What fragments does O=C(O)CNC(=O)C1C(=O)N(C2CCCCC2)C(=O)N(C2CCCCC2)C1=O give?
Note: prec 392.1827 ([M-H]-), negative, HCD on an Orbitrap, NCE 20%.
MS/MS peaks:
Product m/z    Int. [%]
    291.170         100
    100.004          14
    392.181          10
    348.191           2
